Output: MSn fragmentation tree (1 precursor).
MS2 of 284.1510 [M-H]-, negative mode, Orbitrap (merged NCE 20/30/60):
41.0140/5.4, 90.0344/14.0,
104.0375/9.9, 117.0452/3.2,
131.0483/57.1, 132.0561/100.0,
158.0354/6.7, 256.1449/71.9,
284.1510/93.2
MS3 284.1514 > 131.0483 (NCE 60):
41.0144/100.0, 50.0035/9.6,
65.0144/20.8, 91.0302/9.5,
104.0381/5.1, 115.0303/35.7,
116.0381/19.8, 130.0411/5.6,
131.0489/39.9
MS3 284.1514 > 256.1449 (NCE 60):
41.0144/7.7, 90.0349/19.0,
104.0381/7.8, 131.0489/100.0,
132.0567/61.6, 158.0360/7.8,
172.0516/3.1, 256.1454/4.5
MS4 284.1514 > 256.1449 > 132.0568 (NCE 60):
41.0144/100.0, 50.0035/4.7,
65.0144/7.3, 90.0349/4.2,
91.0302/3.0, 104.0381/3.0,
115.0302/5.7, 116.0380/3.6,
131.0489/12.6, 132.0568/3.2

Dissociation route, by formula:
C15H18N5O- -(N2)-> C15H18N3O-
Question: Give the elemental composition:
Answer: C15H19N5O
Question: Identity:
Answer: 2-CYCLOHEXYL-N-[3-(1H-1,2,3,4-TETRAAZOL-1-YL)PHENYL]ACETAMIDE
Question: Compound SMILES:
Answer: O=C(CC1CCCCC1)Nc1cccc(-n2cnnn2)c1
